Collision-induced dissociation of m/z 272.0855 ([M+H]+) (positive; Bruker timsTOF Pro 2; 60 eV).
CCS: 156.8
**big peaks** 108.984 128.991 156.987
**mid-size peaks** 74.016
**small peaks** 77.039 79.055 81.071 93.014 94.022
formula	C13H15ClFNO2
smiles	O=C(NCCC1CCCO1)c1ccc(Cl)cc1F
